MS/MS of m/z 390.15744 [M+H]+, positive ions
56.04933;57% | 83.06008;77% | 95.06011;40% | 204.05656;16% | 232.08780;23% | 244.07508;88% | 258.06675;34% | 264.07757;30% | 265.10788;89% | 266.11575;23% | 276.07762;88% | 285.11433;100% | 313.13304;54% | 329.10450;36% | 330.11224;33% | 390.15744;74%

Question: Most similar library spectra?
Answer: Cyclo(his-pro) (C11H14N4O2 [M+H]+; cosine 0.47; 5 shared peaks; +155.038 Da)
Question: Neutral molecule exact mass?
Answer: 389.1499
Question: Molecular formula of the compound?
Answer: C18H20FN5O4
Question: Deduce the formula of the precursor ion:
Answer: C18H21FN5O4+
Question: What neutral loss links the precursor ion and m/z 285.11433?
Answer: C3H7NO3
Question: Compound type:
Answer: Naphthyridines
Question: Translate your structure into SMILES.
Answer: CON=C1CN(c2nc3c(cc2F)c(=O)c(C(=O)O)cn3C2CC2)CC1CN
Question: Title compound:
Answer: Gemifloxacin
Question: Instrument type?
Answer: Orbitrap ID-X, MSn scans merged into one pseudo-MS2
Question: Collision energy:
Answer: merged NCE 20/30/40/45/60
